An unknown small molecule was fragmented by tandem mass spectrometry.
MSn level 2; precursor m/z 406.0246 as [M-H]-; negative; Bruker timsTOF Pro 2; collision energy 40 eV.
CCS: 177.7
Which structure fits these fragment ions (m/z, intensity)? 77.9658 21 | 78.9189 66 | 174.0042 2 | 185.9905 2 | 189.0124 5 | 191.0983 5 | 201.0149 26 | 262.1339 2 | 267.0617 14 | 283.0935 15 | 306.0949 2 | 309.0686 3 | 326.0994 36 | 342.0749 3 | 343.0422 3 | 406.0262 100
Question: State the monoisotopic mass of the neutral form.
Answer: 407.0315
Question: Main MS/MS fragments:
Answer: 326.0994 C14H17FN3O3S-, 283.0935 C13H16FN2O2S-, 267.0617 C12H12FN2O2S-, 201.0149 C7H6FN2O2S-, 78.9189 Br-, 77.9658 NO2S-
Question: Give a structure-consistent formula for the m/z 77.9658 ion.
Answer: NO2S-
Question: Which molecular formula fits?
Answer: C14H19BrFN3O3S
Question: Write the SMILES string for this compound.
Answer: NC(=O)CCC1CCCN(c2c(F)cc(S(N)(=O)=O)cc2Br)C1
